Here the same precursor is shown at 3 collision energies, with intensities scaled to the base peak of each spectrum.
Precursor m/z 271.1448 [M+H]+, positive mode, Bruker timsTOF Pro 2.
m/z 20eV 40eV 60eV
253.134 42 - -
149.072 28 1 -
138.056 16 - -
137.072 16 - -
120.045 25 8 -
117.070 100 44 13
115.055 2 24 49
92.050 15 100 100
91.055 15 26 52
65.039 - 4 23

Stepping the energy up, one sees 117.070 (C9H9+) lose its lead to 92.050 (C6H6N+).
Formula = C16H18N2O2
Smiles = Cc1cccc(C(=O)NCC(O)Cc2ccccc2)n1
